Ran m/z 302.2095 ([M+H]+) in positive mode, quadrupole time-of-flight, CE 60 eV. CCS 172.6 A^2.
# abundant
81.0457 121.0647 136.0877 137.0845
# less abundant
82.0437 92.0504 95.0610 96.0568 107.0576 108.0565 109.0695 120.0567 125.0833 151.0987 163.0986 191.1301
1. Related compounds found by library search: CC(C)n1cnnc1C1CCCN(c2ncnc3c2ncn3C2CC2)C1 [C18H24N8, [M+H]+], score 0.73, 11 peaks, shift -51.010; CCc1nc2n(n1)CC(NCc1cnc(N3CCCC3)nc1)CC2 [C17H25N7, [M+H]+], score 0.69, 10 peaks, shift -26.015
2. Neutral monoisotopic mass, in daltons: 301.2015
3. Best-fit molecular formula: C15H23N7
4. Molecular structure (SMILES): CNc1cc(N2CCCC(c3nncn3C(C)C)C2)ncn1
